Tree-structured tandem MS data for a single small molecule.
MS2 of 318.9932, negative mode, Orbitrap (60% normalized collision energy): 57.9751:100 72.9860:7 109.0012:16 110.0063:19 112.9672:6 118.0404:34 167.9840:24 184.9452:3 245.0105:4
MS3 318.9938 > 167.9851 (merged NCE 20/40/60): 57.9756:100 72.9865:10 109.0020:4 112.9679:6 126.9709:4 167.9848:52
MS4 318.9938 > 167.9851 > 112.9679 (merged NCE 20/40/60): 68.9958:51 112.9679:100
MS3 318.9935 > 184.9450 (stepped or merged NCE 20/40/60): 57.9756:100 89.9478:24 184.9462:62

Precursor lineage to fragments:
C10H6F3N4OS2- -(C7H5NOS)-> C3HF3N3S- -(CHN3)-> C2F3S-
Which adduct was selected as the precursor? [M-H]-
Which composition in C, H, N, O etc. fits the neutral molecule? C10H7F3N4OS2
Which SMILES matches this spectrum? S(CC(=O)Nc1nnc(C(F)(F)F)s1)c1ccccn1
Known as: 2-(2-pyridinylsulfanyl)-N-[5-(trifluoromethyl)-1,3,4-thiadiazol-2-yl]acetamide
